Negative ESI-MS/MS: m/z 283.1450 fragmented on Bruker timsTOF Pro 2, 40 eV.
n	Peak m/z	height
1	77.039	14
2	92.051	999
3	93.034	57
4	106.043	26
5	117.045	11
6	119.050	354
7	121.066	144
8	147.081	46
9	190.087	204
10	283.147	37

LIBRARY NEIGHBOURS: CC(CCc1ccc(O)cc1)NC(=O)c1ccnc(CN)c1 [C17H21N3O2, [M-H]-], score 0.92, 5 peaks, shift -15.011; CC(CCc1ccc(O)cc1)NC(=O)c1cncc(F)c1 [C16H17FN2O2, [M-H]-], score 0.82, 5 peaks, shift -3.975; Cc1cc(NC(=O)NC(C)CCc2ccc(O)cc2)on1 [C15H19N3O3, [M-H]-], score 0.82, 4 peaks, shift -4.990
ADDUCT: [M-H]-
NEUTRAL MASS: 284.1525
FORMULA: C17H20N2O2
FRAGMENTS: 190.087 C11H12NO2-, 119.050 C8H7O-, 92.051 C6H6N-
RDBE: 9
SMILES: Cc1cncc(C(=O)NC(C)CCc2ccc(O)cc2)c1
